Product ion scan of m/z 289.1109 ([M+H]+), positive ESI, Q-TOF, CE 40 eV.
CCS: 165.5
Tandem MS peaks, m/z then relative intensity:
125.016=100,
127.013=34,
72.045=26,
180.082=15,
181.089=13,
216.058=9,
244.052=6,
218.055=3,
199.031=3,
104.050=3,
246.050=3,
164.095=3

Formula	C16H17ClN2O
Groups	amide; aniline nitrogen; benzene ring; aryl chloride
Smiles	c1(NCc2ccccc2Cl)cccc(C(=O)N(C)C)c1
